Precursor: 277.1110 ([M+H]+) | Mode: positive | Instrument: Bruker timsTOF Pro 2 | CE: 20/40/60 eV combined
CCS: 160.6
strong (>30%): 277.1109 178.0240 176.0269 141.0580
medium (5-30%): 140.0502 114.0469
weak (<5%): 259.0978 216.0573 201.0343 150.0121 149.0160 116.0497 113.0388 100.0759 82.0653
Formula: C15H17ClN2O
Groups: alcohol; tertiary amine; benzene ring; pyridine; piperidine; aryl chloride
Name: 1-[(6-chloroquinolin-8-yl)methyl]piperidin-4-ol
Smiles: OC1CCN(Cc2cc(Cl)cc3cccnc23)CC1
